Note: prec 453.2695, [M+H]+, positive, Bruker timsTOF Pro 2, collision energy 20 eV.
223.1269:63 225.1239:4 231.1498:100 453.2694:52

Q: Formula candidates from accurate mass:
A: C24H41N2O2PS (-0.9 ppm), C26H36N4OS (+2.7 ppm), C18H32F4N8O (-2.9 ppm), C14H36F3N8O3P (+4.9 ppm); 92 CHNOPSFCl formulas within 10 ppm
Q: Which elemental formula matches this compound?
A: C26H36N4OS
Q: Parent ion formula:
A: C26H37N4OS+
Q: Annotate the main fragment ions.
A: 231.1498 C14H19N2O+; 223.1269 C12H19N2S+
Q: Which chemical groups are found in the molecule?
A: tertiary amine, urea, benzene ring, piperidine, pyrrolidine, thiazole
Q: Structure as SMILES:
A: CC(NC(=O)N1CCC(c2nc3c(s2)CCCC3)CC1)C1CCN(Cc2ccccc2)C1
